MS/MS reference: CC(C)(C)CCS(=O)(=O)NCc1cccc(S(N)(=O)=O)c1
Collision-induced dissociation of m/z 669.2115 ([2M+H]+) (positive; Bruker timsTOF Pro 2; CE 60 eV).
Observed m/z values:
83.0859	8	C6H11+
91.0553	88	C7H7+
105.0714	5
109.0414	9
136.0764	11
145.1023	7
152.0153	7	C7H6NOS+
166.0351	5
170.0277	100	C7H8NO2S+
224.0912	6
